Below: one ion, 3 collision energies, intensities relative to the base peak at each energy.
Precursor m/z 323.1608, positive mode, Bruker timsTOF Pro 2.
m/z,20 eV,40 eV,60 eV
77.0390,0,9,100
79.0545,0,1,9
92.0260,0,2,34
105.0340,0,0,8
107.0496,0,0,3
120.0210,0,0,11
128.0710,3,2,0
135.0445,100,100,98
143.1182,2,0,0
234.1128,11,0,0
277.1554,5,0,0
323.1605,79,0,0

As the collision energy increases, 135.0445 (C8H7O2+) gives way to 77.0390 (C6H5+) as the dominant ion.
What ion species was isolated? [M+H]+. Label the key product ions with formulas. 234.1128 C13H16NO3+; 135.0445 C8H7O2+; 120.0210 C7H4O2+; 92.0260 C6H4O+; 77.0390 C6H5+. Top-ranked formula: C16H22N2O5. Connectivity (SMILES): COc1ccccc1C(=O)N1CCOC(CN(C)CC(=O)O)C1. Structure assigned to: 2-({[4-(2-methoxybenzoyl)morpholin-2-yl]methyl}(methyl)amino)acetic acid.
